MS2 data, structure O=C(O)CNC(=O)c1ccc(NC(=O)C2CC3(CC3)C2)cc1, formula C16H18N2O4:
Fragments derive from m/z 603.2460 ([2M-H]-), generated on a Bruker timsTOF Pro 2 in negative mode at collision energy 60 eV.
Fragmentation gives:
{"mz_array": [92.0505, 149.0726, 200.1081, 230.1183, 255.1142, 257.1295, 301.1185], "intensity_array": [27, 23, 999, 48, 77, 466, 204], "annotation": ["C6H6N-", "C8H9N2O-", "C13H14NO-", "C14H16NO2-", "C15H15N2O2-", "C15H17N2O2-", "C16H17N2O4-"]}
Collision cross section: 251.0
